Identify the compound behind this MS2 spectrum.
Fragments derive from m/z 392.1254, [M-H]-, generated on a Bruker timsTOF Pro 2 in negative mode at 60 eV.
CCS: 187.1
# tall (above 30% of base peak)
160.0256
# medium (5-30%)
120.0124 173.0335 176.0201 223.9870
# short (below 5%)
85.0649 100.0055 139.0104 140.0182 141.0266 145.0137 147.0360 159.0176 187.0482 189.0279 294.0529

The [M-H]- assignment implies a neutral mass of 392.1254 + 1.0073 = 393.1327 Da.
formula_candidates=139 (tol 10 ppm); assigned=C16H22F3N3O3S; error=-1.8 ppm; rdbe=6
Product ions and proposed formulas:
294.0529 C10H11F3N3O2S-, loss of C6H10O
223.9870 C6H3F3N2O2S-, loss of C10H18NO
173.0335 C7H4F3N2-, loss of C9H17NO3S
139.0104 C6HF2N2-, loss of C10H20FNO3S
120.0124 C3H6NO2S-, loss of C13H15F3N2O
85.0649 C5H9O-, loss of C11H12F3N3O2S
Give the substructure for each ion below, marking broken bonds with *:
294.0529 *Nc1ncc(S(=O)(=O)N2CCCC2)cc1C(F)(F)F
223.9870 *Nc1ncc(S(*)(=O)=O)cc1C(F)(F)F
173.0335 *CNc1ncc(*)cc1C(F)(F)F
85.0649 *CC1(O)CCC1
The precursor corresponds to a C16H22F3N3O3S species with structure O=S(=O)(c1cnc(NCCC2(O)CCC2)c(C(F)(F)F)c1)N1CCCC1.
